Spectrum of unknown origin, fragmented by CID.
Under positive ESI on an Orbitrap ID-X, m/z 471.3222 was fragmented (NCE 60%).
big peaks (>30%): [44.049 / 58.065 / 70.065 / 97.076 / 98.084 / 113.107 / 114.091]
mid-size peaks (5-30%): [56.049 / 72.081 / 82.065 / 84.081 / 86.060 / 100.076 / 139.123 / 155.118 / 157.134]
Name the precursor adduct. [M+H]+. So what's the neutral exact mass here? 470.3145. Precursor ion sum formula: C28H43N2O4+. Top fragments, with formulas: 113.107 C6H13N2+; 98.084 C5H10N2+; 70.065 C4H8N+; 58.065 C3H8N+; 44.049 C2H6N+. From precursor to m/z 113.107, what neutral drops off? C22H30O4. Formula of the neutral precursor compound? C28H42N2O4. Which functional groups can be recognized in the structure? alcohol, tertiary amine, benzene ring, piperazine. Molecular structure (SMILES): Cc1cc(C)c(OCC(O)CN2CCN(CC(O)COc3c(C)cc(C)cc3C)CC2)c(C)c1. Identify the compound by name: 1-{4-[2-hydroxy-3-(mesityloxy)propyl]-1-piperazinyl}-3-(mesityloxy)-2-propanol.
